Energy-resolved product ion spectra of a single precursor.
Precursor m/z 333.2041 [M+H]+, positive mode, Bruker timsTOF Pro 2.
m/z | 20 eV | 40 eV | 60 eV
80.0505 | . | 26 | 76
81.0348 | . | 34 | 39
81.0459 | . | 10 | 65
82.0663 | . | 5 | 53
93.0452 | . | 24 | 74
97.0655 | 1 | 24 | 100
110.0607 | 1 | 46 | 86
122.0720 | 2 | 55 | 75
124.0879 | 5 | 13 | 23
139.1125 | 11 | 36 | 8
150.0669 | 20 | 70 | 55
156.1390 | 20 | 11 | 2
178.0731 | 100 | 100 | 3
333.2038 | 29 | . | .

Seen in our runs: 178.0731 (C7H8N5O+) tops the low-energy scan, 97.0655 (C6H9O+) tops the high-energy scan.
Formula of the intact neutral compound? C16H24N6O2. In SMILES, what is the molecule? C(=O)(C1=C(C)N(C)c2nnnn2C1)N1CC(C)(C)C1C1CCCO1.
